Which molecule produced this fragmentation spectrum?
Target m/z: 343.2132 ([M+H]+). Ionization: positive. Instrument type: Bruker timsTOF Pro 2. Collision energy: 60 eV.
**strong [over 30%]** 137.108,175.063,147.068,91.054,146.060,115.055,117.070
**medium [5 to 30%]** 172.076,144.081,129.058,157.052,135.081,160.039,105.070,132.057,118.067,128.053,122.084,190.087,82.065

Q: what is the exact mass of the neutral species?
342.2056
The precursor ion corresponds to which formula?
C19H27N4O2+
Annotate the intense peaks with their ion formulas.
172.076 C11H10NO+; 146.060 C9H8NO+; 144.081 C10H10N+; 137.108 C8H13N2+; 129.058 C9H7N+; 117.070 C9H9+; 115.055 C9H7+; 91.054 C7H7+
m/z 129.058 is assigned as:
C9H7N+
Mass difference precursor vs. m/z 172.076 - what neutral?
C8H17N3O
What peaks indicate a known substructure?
91.054 = benzyl/tropylium
Molecular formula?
C19H26N4O2
Count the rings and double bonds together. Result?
9
Substructures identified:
methoxy, urea, benzene ring, pyrazole
Which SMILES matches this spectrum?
COc1cccc2c1CCN(C(=O)NCCc1c(C)nn(C)c1C)C2
Compound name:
5-methoxy-N-[2-(1,3,5-trimethyl-1H-pyrazol-4-yl)ethyl]-1,2,3,4-tetrahydroisoquinoline-2-carboxamide
